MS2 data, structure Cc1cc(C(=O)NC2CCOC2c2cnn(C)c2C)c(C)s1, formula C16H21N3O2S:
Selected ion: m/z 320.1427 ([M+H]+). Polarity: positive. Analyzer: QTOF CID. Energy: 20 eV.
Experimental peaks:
(139.0221, 100)[C7H7OS+] (164.1187, 24)[C9H14N3+] (224.0746, 20)[C11H14NO2S+] (320.1433, 8)[C16H22N3O2S+]
CCS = 181.4
